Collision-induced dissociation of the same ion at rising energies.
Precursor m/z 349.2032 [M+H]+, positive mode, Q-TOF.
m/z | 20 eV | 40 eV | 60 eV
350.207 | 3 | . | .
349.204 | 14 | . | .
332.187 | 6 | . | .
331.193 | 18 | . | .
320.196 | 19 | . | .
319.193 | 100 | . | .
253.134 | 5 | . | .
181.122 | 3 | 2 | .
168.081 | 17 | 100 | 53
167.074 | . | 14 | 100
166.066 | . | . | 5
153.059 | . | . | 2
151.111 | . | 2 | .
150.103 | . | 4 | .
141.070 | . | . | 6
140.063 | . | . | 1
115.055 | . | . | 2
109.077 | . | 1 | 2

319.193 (C20H23N4+) rules the low-energy spectrum, and 167.074 (C12H9N+) rules the high-energy one.
Formula: C21H24N4O
Smiles: Cc1nn(C)cc1C1OCCC1NCc1cccc(-c2ccccn2)c1
Name: (2R,3S)-2-(1,3-dimethyl-1H-pyrazol-4-yl)-N-{[3-(pyridin-2-yl)phenyl]methyl}oxolan-3-amine
